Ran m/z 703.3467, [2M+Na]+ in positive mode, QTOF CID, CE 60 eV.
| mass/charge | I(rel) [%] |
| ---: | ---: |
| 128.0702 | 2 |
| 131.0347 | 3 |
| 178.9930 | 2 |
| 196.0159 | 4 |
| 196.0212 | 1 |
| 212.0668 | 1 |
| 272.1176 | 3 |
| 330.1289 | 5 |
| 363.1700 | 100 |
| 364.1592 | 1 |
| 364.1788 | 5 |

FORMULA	C20H24N2O3
SMILES	c1(OCc2ccccc2)ccc(C(=O)N2CCCC(OCC)C2)cn1
NAME	2-(benzyloxy)-5-(3-ethoxypiperidine-1-carbonyl)pyridine
